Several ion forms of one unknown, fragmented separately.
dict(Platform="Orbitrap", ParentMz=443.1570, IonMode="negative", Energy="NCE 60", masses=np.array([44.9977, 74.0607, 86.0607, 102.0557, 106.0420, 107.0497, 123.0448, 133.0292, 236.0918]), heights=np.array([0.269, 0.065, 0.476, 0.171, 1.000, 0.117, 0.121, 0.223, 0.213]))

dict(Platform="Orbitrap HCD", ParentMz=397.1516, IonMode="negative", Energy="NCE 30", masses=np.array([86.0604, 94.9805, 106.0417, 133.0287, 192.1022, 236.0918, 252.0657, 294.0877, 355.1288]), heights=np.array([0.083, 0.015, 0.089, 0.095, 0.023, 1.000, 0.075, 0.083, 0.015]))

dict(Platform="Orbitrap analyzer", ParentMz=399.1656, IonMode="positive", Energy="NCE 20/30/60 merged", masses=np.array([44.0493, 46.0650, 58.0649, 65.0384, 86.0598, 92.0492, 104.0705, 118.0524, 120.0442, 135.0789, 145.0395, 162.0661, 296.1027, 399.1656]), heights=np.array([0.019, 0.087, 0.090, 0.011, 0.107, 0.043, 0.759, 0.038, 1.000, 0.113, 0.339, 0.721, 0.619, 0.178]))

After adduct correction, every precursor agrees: 398.1588 from 443.1570 as [M+HCOO]-; 398.1589 from 397.1516 as [M-H]-; 398.1583 from 399.1656 as [M+H]+.
Elemental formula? C20H22N4O5
Top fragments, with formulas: from the [M-H]- precursor, 294.0877 C16H12N3O3-, 236.0918 C12H14NO4-
Inferred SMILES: CN(C)C(=O)COC(=O)Cc1ccc(OC(=O)c2ccc(N=C(N)N)cc2)cc1
Name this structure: Camostat Mesilate
